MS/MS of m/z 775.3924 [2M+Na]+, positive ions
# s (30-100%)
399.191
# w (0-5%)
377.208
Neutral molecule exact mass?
376.2012
Best-fit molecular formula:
C21H24N6O
Determine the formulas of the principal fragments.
399.191 C21H24N6NaO+
Which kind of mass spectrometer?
Bruker timsTOF Pro 2
CE:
stepped 20/40/60 eV
CCS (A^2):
265.6
